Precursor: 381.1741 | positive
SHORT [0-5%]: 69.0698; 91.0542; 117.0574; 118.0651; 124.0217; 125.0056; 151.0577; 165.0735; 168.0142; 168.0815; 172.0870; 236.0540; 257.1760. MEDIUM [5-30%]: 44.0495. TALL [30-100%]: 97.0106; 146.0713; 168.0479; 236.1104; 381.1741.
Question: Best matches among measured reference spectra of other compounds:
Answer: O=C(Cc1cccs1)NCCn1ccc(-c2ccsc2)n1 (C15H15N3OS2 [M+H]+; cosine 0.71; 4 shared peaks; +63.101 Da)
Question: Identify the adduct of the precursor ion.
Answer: [M+H]+
Question: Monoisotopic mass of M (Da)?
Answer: 380.1671
Question: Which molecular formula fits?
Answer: C21H24N4OS
Question: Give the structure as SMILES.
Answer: O=C(Cc1cccs1)N(CCn1ccc(-c2ccncc2)n1)C1CCCC1
Question: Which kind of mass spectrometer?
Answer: Orbitrap ID-X
Question: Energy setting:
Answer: stepped or merged NCE 20/30/60
